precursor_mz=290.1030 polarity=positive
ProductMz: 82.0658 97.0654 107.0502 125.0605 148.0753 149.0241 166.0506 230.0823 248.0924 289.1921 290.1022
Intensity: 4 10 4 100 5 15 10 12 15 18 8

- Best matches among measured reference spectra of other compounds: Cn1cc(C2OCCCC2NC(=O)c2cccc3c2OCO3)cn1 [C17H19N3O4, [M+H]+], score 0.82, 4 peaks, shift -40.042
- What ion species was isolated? [M+H-NH3]+
- Give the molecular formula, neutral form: C15H18N2O5
- Fragment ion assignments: 248.0924 C13H14NO4+, 149.0241 C8H5O3+, 125.0605 C7H9O2+
- Proposed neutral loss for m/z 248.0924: C2H2O
- Putative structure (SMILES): NC(=O)CC1(NC(=O)c2ccc(C(=O)O)cc2)CCOCC1
- Instrument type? Bruker timsTOF Pro 2
- CE: 20 eV
- CCS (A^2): 172.5
